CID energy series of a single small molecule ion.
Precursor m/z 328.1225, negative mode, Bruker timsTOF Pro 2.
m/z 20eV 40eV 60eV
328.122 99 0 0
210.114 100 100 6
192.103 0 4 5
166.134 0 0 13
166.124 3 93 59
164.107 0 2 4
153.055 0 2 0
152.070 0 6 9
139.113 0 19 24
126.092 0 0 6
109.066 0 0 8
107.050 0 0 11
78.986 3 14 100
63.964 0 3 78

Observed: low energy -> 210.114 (C11H16NO3-) base peak; high energy -> 78.986 (CH3O2S-) base peak.
What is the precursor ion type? [M-H]-
Peak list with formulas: 210.114 C11H16NO3-; 166.124 C10H16NO-; 107.050 C7H7O-; 78.986 CH3O2S-; 63.964 O2S-
Assigned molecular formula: C15H23NO5S
Suggested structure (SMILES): C=CCN(C(=O)C1CCC(C(=O)O)CC1)C1CCS(=O)(=O)C1
